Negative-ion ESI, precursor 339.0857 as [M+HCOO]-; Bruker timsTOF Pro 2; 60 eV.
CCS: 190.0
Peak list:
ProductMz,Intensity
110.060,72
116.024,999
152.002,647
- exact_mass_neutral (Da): 294.0884
- Report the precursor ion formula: C14H16ClN4O4-
- Which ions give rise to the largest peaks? 152.002 C6H3ClN3-; 116.024 C6H2N3-; 110.060 C6H8NO-
- Formula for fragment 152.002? C6H3ClN3-
- What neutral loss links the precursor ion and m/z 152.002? C8H13NO4
- What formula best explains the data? C13H15ClN4O2
- Rings/DBs: 8
- Structural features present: amide; alcohol; nitrile; pyridine; piperidine; aryl chloride
- What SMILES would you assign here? N#Cc1cnc(N2CCC(C(O)C(N)=O)CC2)c(Cl)c1
